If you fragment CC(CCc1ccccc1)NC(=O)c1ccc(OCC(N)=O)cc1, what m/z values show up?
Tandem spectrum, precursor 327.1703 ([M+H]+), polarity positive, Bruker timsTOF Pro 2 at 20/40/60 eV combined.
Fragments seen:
Strong: [91.0544, 121.0289, 178.0508, 327.1709]
Medium: [77.0389, 79.0544, 93.0338, 103.0182, 107.0496, 120.0446, 138.0554, 150.0557, 195.0769]
Weak: [65.0389, 75.0230, 95.0498, 133.0294, 152.0709]
Collision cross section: 177.7
